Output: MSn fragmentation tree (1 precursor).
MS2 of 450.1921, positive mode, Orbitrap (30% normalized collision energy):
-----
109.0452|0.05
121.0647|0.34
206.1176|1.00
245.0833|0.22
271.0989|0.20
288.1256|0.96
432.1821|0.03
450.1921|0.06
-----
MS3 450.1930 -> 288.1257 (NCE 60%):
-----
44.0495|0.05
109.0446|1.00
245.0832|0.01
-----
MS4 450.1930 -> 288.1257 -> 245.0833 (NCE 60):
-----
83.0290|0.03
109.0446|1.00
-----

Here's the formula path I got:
C24H25FN5O3+ -(C10H10O2)-> C14H15FN5O+ -(C2H5N)-> C12H10FN4O+
{"adduct": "[M+H]+", "formula": "C24H24FN5O3", "smiles": "COc1ccc(CCC(=O)NCCn2ncc3c(=O)n(Cc4ccccc4F)cnc32)cc1"}
